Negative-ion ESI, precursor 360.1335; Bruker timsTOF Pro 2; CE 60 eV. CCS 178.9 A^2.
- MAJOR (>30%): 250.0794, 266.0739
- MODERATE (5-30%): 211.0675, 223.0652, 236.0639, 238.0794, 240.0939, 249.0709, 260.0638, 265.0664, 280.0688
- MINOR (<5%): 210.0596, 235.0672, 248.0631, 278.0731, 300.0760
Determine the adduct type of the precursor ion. [M-H]-. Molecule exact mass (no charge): 361.1402. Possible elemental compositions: C15H30Cl2FNOS (-0.4 ppm), C19H18F3N3O (+1.6 ppm), C12H23F3N3O4P (+8.2 ppm), C17H26ClFNO2P (+9.4 ppm); 79 CHNOPSFCl formulas within 10 ppm. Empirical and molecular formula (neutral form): C19H18F3N3O. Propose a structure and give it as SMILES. N(C(=O)C(F)F)c1c(C)cccc1-c1nc2cc(F)ccc2n1C(C)C.
